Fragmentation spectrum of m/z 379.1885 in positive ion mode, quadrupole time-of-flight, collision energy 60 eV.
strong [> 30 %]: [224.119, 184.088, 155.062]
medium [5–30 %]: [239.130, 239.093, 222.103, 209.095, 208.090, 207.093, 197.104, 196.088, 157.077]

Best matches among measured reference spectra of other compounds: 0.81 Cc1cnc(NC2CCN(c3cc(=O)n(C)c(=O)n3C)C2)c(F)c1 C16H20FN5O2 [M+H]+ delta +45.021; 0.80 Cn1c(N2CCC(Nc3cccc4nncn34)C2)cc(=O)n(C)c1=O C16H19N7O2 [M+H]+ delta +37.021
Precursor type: [M+H]+
Uncharged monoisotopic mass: 378.1804
Candidate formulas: C20H22N6O2 (+2.1 ppm), C17H32ClN2O3P (-7.1 ppm), C15H20F2N10 (-7.5 ppm), C11H29F2N6O2PS (+9.0 ppm); 80 CHNOPSFCl formulas within 10 ppm
Candidate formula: C20H22N6O2
Product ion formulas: 239.130 C14H15N4+, 224.119 C14H14N3+, 222.103 C14H12N3+, 197.104 C8H13N4O2+, 196.088 C12H10N3+, 184.088 C11H10N3+, 157.077 C10H9N2+, 155.062 C10H7N2+
Canonical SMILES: Cn1c(N2CCC(Nc3ccc(-c4ccncc4)cn3)C2)cc(=O)n(C)c1=O
Name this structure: 6-[(3S)-3-({[3,4'-bipyridin]-6-yl}amino)pyrrolidin-1-yl]-1,3-dimethyl-1,2,3,4-tetrahydropyrimidine-2,4-dione
